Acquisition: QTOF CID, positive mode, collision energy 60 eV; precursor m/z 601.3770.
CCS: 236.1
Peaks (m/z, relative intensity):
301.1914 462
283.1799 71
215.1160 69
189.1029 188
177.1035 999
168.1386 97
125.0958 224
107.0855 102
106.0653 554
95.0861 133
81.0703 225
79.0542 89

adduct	[2M+H]+
formula	C18H24N2O2
fragments	301.1914 C18H25N2O2+; 177.1035 C10H13N2O+; 125.0958 C8H13O+; 106.0653 C7H8N+; 81.0703 C6H9+
rdbe	8
groups	lactam; secondary amine; benzene ring
name	3-[(octahydro-1-benzofuran-4-yl)amino]-1-phenylpyrrolidin-2-one
smiles	O=C1C(NC2CCCC3OCCC23)CCN1c1ccccc1
